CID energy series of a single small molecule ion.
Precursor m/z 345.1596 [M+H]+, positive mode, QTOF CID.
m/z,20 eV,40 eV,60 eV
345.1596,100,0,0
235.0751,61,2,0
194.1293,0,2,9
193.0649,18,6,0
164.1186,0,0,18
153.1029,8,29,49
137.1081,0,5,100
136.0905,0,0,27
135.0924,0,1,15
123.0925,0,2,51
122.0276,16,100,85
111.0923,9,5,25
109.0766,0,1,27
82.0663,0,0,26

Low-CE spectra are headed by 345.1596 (C14H25N4O4S+); high-CE spectra are headed by 137.1081 (C8H13N2+).
{"fragments": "235.0751 C8H15N2O4S+, 164.1186 C9H14N3+, 153.1029 C8H13N2O+, 137.1081 C8H13N2+, 135.0924 C8H11N2+, 123.0925 C7H11N2+, 122.0276 C3H8NO2S+, 111.0923 C6H11N2+", "formula": "C14H24N4O4S", "smiles": "c1(C2COCCN2C(=O)CN(C)S(C)(=O)=O)c(C)nn(C)c1C"}
